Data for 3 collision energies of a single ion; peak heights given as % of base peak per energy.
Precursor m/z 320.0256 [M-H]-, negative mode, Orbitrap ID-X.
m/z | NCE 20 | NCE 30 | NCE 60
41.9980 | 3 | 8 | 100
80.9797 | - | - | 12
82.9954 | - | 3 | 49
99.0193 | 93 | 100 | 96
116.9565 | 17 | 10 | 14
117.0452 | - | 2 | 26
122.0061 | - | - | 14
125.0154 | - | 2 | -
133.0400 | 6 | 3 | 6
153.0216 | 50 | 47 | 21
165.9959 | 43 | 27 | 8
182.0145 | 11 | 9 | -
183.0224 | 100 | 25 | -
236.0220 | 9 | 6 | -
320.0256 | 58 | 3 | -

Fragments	165.9959 C7H4NO2S-, 153.0216 C7H6ClN2-, 122.0061 C6H4NS-, 117.0452 C7H5N2-, 99.0193 C3H3N2O2-, 82.9954 C4H3S-, 80.9797 C4HS-, 41.9980 CNO-
Formula	C14H12ClN3O2S
Smiles	N(N=Cc1cccc(Cl)c1)C(=O)CNC(=O)c1cccs1
